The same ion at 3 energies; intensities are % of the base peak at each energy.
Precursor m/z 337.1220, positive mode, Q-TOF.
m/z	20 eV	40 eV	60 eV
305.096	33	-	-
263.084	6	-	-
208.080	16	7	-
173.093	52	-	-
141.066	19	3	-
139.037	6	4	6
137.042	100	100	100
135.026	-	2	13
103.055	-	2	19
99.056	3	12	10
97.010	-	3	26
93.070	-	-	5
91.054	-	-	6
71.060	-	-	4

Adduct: [M+H]+. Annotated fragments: 305.096 C15H17N2O3S+; 208.080 C11H14NOS+; 173.093 C7H13N2O3+; 141.066 C6H9N2O2+; 137.042 C8H9S+; 135.026 C8H7S+; 99.056 C4H7N2O+; 97.010 C5H5S+. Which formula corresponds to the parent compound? C16H20N2O4S. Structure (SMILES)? C1CCc2sccc2C1C(=O)N1CCNC(=O)C1CC(=O)OC.
